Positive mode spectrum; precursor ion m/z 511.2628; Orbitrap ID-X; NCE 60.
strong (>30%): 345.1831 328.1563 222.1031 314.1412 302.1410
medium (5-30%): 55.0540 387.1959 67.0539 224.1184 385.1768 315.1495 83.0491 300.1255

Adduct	[M+H]+
Formula	C27H32F2N6O2
Smiles	CC(=O)N1CCc2c(c(N3CCCc4cc(-c5cnn(C)c5)c(C(F)F)cc43)nn2C2CCOCC2)C1
